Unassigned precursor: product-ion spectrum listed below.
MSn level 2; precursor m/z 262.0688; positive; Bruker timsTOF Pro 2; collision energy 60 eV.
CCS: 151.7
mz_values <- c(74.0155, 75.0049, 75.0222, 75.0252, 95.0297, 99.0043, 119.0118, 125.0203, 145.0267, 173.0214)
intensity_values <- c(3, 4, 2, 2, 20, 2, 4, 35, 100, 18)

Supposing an [M+H]+ ion, M works out to 262.0688 - 1.0073 = 261.0615 Da.
Mass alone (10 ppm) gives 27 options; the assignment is C11H10F3NO3, error +0.9 ppm, RDBE 6.
Given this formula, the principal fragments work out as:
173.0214 C8H4F3O+, loss of C3H7NO2
145.0267 C7H4F3+, loss of C4H7NO3
125.0203 C7H3F2+, loss of C4H8FNO3
95.0297 C6H4F+, loss of C5H7F2NO3
74.0155 C6H2+, loss of C5H9F3NO3
Fragment-to-structure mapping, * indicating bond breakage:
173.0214 *C(=O)c1cc(C(F)F)ccc1F
145.0267 *c1cc(C(F)F)ccc1F
95.0297 *c1ccc(F)c(*)c1
Taken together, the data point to CC(NC(=O)c1cc(C(F)F)ccc1F)C(=O)O (C11H10F3NO3).
